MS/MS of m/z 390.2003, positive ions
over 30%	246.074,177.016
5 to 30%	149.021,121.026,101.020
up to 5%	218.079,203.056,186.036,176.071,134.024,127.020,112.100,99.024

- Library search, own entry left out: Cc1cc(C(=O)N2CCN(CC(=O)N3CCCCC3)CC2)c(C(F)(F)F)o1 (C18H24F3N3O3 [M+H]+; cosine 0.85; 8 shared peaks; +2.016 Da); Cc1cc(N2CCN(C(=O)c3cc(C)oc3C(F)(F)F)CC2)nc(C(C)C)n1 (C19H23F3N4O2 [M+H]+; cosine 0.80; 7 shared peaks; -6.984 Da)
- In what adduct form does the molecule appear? [M+H]+
- What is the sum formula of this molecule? C18H26F3N3O3
- Precursor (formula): C18H27F3N3O3+
- Molecule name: N,N-diethyl-2-{4-[5-methyl-2-(trifluoromethyl)furan-3-carbonyl]-1,4-diazepan-1-yl}acetamide
- Tentative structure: CCN(CC)C(=O)CN1CCCN(C(=O)c2cc(C)oc2C(F)(F)F)CC1
- MS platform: Bruker timsTOF Pro 2
- Energy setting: 60 eV
- Collision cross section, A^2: 190.2
